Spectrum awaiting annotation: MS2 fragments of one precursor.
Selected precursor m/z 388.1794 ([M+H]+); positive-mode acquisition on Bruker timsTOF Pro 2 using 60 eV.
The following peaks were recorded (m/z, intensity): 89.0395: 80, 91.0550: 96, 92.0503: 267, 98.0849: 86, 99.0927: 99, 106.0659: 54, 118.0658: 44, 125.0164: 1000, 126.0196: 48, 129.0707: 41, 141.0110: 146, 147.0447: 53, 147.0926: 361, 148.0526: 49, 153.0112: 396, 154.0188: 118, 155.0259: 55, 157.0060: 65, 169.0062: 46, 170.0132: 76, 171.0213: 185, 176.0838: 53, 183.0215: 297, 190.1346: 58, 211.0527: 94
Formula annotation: C21H26ClN3O2
Give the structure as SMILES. Clc1cc(CCN2CCN(Cc3ccncc3)CC2)cc2c1OCCCO2
